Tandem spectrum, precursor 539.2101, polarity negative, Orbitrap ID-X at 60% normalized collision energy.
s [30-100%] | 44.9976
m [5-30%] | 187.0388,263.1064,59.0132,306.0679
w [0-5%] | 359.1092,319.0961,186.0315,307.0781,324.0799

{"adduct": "[M+HCOO]-", "formula": "C26H32F2O7", "fragments": "59.0132 C2H3O2-, 44.9976 CHO2-", "rdbe": "10", "class": "Steroids and steroid derivatives / Pregnane steroids", "groups": "ester, ketone, alcohol, steroid-type tetracycle", "name": "fluocinonide", "smiles": "C1(=O)C=CC2(C)C(=C1)C(F)CC1C3CC4OC(C)(C)OC4(C(=O)COC(C)=O)C3(C)CC(O)C12F"}
